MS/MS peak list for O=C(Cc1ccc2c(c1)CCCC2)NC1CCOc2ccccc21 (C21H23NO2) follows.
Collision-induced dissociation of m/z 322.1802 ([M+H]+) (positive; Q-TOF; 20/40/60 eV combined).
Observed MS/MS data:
mass=77.0386, height=0.09
mass=79.0543, height=0.09
mass=91.0544, height=0.02
mass=103.0545, height=0.08
mass=105.0702, height=0.57
mass=115.0544, height=0.02
mass=117.0699, height=0.03
mass=133.0654, height=1.00
mass=145.1018, height=0.34
mass=190.1233, height=0.35
Collision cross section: 181.4
